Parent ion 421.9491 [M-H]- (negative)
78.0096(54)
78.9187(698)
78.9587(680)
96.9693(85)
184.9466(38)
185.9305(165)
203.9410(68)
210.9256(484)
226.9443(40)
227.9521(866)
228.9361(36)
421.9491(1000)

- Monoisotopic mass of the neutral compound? 422.9579
- Top-ranked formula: C10H11BrN5O7P
- Give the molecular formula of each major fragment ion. 227.9521 C5H3BrN5O-; 210.9256 C5BrN4O-; 184.9466 C4H2BrN4-; 96.9693 H2O4P-; 78.9587 O3P-; 78.9187 Br-
- Deduced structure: Nc1nc(=O)c2nc(Br)n(C3OC4COP(=O)(O)OC4C3O)c2[nH]1
- Instrument: Orbitrap ID-X, MSn scans merged into one pseudo-MS2
- Collision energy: merged NCE 20/40/45/60
